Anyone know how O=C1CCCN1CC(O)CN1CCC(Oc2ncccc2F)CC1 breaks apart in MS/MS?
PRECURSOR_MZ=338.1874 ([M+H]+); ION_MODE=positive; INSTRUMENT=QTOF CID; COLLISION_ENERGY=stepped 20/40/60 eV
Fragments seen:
70.0658 6
98.0605 40
98.0970 5
142.0869 93
225.1608 100
338.1878 25
CCS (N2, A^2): 180.8
